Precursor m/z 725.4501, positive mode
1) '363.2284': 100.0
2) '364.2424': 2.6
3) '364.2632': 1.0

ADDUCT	[2M+H]+
FORMULA	C20H30N2O4
RDBE	7
INSTRUMENT	Bruker timsTOF Pro 2
COLLISION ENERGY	20 eV
CCS	276.8
